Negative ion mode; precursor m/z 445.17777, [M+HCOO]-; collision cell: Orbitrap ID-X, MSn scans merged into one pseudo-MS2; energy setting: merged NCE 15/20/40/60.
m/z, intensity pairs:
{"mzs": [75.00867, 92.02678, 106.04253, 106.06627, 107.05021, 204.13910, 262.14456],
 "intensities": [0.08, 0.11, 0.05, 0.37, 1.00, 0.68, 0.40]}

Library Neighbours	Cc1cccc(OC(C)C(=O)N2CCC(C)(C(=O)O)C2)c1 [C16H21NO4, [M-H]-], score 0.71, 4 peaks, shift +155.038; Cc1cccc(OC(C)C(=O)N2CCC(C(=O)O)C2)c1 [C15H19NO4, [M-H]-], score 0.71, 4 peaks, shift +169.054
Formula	C22H25FN2O4
Precursor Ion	C23H26FN2O6-
Smiles	Cc1cccc(OCC(=O)NC2CCCC(OC(=O)Nc3ccc(F)cc3)C2)c1
